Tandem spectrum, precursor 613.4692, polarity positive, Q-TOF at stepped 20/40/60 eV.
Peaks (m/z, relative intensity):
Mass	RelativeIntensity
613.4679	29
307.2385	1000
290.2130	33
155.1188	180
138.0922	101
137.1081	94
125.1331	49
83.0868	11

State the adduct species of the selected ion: [2M+H]+
Give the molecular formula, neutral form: C18H30N2O2
Anyone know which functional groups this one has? amide, lactam
Deduced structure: CC1CC(C(=O)NC2CCC(=O)NC2C2CC2)CC(C)(C)C1
